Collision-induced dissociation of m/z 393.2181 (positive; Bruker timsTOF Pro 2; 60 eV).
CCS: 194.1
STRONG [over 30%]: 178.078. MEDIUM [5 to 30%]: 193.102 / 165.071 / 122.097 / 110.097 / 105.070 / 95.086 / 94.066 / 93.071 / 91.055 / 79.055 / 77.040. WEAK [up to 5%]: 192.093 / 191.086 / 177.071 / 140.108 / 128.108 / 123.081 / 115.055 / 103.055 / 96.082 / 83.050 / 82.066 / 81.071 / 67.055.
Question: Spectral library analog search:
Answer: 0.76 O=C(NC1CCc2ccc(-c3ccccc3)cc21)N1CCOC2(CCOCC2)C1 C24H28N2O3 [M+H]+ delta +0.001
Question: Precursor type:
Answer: [M+H]+
Question: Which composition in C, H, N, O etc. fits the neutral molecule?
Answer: C24H28N2O3
Question: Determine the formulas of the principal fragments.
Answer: 193.102 C15H13+, 178.078 C14H10+, 165.071 C13H9+, 110.097 C7H12N+, 105.070 C8H9+
Question: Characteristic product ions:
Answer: 91.055 = benzyl/tropylium, 77.040 = phenyl
Question: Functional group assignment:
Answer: alcohol, urea, benzene ring
Question: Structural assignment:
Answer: O=C(NCC12CC(CO)(CCO1)C2)NC1CCc2ccc(-c3ccccc3)cc21
Question: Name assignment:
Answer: 3-{[5-(hydroxymethyl)-2-oxabicyclo[3.1.1]heptan-1-yl]methyl}-1-(6-phenyl-2,3-dihydro-1H-inden-1-yl)urea
